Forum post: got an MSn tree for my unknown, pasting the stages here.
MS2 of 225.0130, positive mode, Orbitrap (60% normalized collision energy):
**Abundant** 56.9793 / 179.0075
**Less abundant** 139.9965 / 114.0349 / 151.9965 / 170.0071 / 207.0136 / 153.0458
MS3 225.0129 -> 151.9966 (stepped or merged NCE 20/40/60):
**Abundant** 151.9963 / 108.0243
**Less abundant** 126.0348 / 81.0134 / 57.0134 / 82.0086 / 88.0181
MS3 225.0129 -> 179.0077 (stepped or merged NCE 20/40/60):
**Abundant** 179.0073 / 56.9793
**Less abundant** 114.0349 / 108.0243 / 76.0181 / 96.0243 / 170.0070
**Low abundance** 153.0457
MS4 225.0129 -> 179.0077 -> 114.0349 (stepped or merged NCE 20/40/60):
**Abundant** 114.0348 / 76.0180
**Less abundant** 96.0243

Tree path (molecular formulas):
C9H6FN2O2S+ -(CH2O2)-> C8H4FN2S+
Question: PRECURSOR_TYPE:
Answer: [M+H]+
Question: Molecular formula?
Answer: C9H5FN2O2S
Question: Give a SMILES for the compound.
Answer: O=C(O)c1csc(-c2ncccc2F)n1
